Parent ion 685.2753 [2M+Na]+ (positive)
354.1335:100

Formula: C19H17N5O
Fragments: 354.1335 C19H17N5NaO+
Instrument: Bruker timsTOF Pro 2
Collision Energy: 20 eV
Ccs: 255.2
